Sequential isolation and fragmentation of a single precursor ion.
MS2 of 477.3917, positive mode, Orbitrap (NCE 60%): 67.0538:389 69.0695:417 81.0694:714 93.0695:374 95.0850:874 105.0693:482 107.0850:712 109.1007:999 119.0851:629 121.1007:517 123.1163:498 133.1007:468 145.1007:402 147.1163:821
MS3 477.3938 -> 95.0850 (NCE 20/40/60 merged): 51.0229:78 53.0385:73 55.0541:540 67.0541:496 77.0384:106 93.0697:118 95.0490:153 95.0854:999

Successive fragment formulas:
C30H53O4+ -(C23H42O4)-> C7H11+
Q: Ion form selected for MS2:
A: [M+H]+
Q: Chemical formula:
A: C30H52O4
Q: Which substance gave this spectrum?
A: Protopanaxatriol
Q: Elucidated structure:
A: CC(C)=CCCC(C)(O)C1CCC2(C)C1C(O)CC1C3(C)CCC(O)C(C)(C)C3C(O)CC12C
Q: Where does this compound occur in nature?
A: Panax ginseng
